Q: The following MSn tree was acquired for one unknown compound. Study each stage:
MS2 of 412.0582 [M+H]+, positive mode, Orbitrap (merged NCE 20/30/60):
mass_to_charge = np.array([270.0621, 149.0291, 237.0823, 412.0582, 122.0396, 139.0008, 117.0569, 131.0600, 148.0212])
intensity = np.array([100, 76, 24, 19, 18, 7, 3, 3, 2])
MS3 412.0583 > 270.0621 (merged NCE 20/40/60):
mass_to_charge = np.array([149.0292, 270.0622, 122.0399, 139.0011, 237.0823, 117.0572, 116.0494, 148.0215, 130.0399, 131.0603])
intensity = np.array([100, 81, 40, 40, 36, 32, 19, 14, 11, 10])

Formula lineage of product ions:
C20H15FN3O2S2+ -(C5H4NO2S)-> C15H11FN2S+
1. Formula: C20H14FN3O2S2
2. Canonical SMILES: O=S(=O)(Nc1ccccc1-c1csc(-c2ccccc2F)n1)c1cccnc1
